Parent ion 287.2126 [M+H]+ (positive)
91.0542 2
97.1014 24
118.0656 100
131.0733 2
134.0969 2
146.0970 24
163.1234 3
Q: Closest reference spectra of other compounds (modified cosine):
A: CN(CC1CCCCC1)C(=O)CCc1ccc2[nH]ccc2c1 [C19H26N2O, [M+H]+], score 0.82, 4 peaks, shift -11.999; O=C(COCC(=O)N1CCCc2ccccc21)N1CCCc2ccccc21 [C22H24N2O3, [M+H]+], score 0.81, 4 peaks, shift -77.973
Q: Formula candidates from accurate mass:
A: C18H26N2O (+2.8 ppm), C8H24F2N8O (+4.2 ppm), C11H23FN8 (+8.2 ppm); 8 CHNOPSFCl formulas within 10 ppm
Q: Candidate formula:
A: C18H26N2O
Q: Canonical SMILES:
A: O=C(CC1CCCCC1)NCCC1CNc2ccccc21
Q: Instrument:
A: Bruker timsTOF Pro 2
Q: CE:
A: 40 eV
Q: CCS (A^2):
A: 173.7
